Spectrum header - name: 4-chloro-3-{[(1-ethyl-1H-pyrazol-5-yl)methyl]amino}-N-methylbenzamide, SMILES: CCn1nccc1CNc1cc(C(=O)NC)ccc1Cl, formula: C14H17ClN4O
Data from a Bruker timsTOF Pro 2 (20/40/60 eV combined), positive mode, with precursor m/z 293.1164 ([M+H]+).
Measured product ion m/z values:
strong (>30%): 262.075 [C13H13ClN3O+] 226.098 [C13H12N3O+] 81.045 [C4H5N2+] 109.077 [C6H9N2+] 197.095 198.103 [C12H12N3+] 169.064
medium (5-30%): 293.117 [C14H18ClN4O+]
